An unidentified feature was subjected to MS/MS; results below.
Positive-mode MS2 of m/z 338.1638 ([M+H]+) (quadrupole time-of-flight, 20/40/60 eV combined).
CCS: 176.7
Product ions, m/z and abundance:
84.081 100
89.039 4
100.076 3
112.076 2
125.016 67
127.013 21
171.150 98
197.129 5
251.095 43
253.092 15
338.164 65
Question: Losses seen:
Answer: C4H9NO (morpholine) to 251.095
Question: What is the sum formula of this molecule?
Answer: C17H24ClN3O2
Question: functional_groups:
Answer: tertiary amine; urea; benzene ring; morpholine; pyrrolidine; aryl chloride
Question: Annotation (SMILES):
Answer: O=C(NCc1cccc(Cl)c1)N1CCCC1CN1CCOCC1
